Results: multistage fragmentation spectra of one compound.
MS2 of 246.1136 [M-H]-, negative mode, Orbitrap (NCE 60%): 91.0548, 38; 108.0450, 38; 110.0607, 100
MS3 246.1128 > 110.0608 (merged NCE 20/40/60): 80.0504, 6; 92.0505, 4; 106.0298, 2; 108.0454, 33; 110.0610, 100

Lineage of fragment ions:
C14H16NO3- -(C8H8O2)-> C6H8NO-
formula	C14H17NO3
name	1-(4-METHYLBENZOYL)PIPERIDINE-2-CARBOXYLIC ACID
smiles	O=C(O)C1CCCCN1C(=O)c1ccc(C)cc1
